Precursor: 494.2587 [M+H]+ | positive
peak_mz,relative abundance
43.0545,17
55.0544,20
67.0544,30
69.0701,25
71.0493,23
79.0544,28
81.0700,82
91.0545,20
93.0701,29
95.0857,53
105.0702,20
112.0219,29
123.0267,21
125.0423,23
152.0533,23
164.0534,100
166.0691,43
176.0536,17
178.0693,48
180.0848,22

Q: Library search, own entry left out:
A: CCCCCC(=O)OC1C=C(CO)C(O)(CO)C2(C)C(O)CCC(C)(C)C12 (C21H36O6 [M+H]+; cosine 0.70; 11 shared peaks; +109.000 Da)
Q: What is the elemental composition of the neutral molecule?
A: C26H39NO6S
Q: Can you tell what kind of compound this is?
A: Epothilones and analogues
Q: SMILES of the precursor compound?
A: O1C(=O)CC(O)C(C)(C)C(=O)C(C)C(O)C(C)CCCC2OC2CC1C(C)=Cc1csc(C)n1
Q: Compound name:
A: Epothilone A
Q: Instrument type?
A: Orbitrap ID-X
Q: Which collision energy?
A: 60% (normalized)
